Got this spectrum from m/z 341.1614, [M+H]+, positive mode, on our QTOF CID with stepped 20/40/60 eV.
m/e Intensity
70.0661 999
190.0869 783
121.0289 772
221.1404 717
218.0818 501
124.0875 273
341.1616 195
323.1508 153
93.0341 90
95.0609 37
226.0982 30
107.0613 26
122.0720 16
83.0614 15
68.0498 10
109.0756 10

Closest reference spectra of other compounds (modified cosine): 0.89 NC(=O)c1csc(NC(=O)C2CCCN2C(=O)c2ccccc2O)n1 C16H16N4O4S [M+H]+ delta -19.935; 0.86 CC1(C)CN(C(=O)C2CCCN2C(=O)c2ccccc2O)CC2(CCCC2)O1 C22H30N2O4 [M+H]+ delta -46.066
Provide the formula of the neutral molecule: C18H20N4O3
Which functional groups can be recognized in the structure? amide, phenol, benzene ring, pyrrolidine, pyrimidine
Deduced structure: Cc1nccc(CNC(=O)C2CCCN2C(=O)c2ccccc2O)n1
